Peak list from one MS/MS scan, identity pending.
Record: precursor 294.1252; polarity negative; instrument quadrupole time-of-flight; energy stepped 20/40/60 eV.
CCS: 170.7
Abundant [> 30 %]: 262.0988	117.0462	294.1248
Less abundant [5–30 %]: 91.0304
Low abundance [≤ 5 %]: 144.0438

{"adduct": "[M-H]-", "neutral_losses": "CH4O (methanol) to 262.0988", "formula": "C17H17N3O2", "smiles": "COCCc1ccccc1NC(=O)c1ccc2nccn2c1", "name": "N-[2-(2-methoxyethyl)phenyl]imidazo[1,2-a]pyridine-6-carboxamide"}
